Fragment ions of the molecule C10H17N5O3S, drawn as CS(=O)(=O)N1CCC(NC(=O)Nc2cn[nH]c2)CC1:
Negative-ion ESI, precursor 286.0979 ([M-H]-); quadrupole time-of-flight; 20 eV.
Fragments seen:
mz[78.986]=15 <CH3O2S->;mz[82.042]=71 <C3H4N3->;mz[108.020]=4 <C4H2N3O->;mz[177.067]=3;mz[177.073]=5;mz[203.050]=37 <C7H11N2O3S->;mz[286.098]=100 <C10H16N5O3S->
